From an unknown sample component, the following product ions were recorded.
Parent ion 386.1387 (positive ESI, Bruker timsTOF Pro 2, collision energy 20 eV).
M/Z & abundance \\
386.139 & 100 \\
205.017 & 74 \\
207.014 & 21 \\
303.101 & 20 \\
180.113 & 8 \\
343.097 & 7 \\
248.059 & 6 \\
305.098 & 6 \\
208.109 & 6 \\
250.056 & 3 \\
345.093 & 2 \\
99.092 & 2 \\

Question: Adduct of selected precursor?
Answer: [M+H]+
Question: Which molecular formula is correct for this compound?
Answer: C19H20ClN5O2
Question: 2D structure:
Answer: Cc1cc(CN2CCN(C(=O)c3cnn(-c4cccc(Cl)c4)c3)CC2)no1
